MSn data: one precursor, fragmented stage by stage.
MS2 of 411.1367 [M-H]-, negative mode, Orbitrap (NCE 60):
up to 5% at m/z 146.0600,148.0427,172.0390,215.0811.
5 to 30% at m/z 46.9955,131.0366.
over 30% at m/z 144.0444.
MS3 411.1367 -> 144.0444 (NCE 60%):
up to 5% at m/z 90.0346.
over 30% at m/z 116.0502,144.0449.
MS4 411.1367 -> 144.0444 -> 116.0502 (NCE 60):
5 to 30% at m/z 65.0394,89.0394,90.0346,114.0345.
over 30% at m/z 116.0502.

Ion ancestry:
C22H23N2O4S- -(C13H17NO3S)-> C9H6NO- -(CO)-> C8H6N-
- Write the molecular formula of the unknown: C22H24N2O4S
- Translate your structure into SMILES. CSCCC(NC(=O)Cn1ccc2cc(OCc3ccccc3)ccc21)C(=O)O
